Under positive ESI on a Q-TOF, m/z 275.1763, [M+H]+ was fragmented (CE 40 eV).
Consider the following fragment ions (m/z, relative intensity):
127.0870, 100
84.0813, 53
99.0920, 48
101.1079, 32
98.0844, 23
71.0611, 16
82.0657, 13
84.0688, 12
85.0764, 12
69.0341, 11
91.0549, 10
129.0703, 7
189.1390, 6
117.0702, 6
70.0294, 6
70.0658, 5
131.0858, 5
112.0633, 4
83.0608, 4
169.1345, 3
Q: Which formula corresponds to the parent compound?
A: C16H22N2O2
Q: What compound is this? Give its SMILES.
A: CC1CN(C(=O)C2CCOC2c2ccccc2)CCN1
